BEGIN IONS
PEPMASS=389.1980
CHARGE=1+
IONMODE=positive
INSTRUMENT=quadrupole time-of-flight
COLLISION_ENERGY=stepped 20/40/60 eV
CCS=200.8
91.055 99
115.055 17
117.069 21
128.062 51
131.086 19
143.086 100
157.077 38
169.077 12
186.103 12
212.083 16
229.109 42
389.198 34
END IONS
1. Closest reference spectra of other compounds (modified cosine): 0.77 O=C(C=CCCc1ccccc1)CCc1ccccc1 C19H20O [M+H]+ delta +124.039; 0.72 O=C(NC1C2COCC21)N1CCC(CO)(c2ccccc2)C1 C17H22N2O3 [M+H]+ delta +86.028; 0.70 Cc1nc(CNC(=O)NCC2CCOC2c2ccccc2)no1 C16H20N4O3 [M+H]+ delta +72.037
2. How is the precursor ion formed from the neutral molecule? [M+H]+
3. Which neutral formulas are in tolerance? C23H24N4O2 (+2.1 ppm), C17H31F3O4S (+3.1 ppm), C18H32F4S2 (+6.6 ppm), C15H25FN6O5 (+9.5 ppm), C12H30Cl2N8O2 (+9.9 ppm); 88 CHNOPSFCl formulas within 10 ppm
4. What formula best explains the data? C23H24N4O2
5. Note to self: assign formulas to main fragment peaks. 143.086 C11H11+, 128.062 C10H8+, 91.055 C7H7+
6. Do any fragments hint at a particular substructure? 91.055 = benzyl/tropylium
7. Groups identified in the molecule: urea; benzene ring; pyrazole
8. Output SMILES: O=C(NC(c1ccccc1)C1CCOC1)N1Cc2cnn(-c3ccccc3)c2C1
